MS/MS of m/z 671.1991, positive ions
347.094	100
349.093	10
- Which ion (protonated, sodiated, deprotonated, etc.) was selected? [2M+Na]+
- Which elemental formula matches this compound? C17H16N4OS
- MS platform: Bruker timsTOF Pro 2
- CE: stepped 20/40/60 eV
- Collision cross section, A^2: 277.4
